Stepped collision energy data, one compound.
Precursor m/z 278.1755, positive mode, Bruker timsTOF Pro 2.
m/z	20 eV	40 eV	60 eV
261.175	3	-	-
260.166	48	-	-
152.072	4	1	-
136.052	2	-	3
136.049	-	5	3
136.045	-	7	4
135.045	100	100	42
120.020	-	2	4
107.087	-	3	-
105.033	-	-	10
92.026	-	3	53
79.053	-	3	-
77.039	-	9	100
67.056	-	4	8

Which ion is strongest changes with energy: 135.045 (C8H7O2+) at the low end, 77.039 (C6H5+) at the high end.
What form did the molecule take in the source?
[M+H]+
Formula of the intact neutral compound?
C16H23NO3
Annotation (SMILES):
COc1ccccc1C(=O)NCC1(O)CCCCCC1
